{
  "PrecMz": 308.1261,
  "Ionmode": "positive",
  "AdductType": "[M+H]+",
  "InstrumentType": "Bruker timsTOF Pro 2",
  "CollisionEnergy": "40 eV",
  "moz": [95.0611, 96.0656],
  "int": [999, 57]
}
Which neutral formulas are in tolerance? C12H22NO6P (+1.1 ppm), C15H13N7O (+2.2 ppm), C9H15F2N7O3 (-5.3 ppm), C13H23FNO2PS (+5.6 ppm); 39 CHNOPSFCl formulas within 10 ppm. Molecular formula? C15H13N7O. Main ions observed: 95.0611 C5H7N2+. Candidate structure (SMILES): Cn1ccnc1Cn1cnc2c(nnn2-c2ccccc2)c1=O.
